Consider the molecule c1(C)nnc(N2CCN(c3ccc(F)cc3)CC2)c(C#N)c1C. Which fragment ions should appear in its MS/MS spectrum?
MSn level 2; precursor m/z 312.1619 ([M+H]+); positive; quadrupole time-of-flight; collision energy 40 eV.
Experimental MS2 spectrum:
strong (>30%): 175.0985
medium (5-30%): 136.0562 138.0717 148.0879 149.0827 201.1139
weak (<5%): 117.0449 118.0654 122.0403 134.0717 173.0826
CCS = 175.0
